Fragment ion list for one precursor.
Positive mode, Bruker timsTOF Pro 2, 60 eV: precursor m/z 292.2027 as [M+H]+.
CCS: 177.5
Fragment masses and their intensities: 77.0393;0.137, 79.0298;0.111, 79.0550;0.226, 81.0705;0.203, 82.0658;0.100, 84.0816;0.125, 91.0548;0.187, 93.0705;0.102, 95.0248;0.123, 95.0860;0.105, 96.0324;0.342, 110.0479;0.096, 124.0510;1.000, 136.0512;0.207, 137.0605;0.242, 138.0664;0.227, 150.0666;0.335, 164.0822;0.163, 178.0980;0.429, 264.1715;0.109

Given [M+H]+, one obtains M = 292.2027 - 1.0073 = 291.1954 Da.
Q: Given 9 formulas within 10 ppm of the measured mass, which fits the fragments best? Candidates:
C16H25N3O2 +2.6 ppm, 100%
C11H26ClN7 +5.5 ppm, 83%
C9H22FN9O +7.9 ppm, 31%
Fragment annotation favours C16H25N3O2, with a +2.6 ppm error and RDBE of 6.
Fragment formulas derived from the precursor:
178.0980 C9H12N3O+, loss of C7H14O
150.0666 C7H8N3O+, loss of C9H18O
138.0664 C6H8N3O+, loss of C10H18O
136.0512 C6H6N3O+, loss of C10H20O
124.0510 C5H6N3O+, loss of C11H20O
96.0324 C4H4N2O+, loss of C12H22NO
79.0550 C6H7+, loss of C10H19N3O2
Structural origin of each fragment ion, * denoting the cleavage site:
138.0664 *N(*)c1cc(OCC)ncn1
136.0512 *N(*)c1cc(OCC)ncn1
96.0324 *Oc1cc(*)ncn1
The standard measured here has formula C16H25N3O2 and structure CCOc1cc(N2CCC(C3CCOCC3)CC2)ncn1.
